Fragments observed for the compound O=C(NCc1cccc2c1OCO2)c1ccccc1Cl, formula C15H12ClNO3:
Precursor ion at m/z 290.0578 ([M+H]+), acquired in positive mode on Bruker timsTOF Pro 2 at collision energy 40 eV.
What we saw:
large [over 30%]: 135.0443 [C8H7O2+]	138.9949 [C7H4ClO+] | medium [5 to 30%]: 77.0391 [C6H5+]	79.0546 [C6H7+]	105.0339 [C7H5O+]	110.9999 [C6H4Cl+]
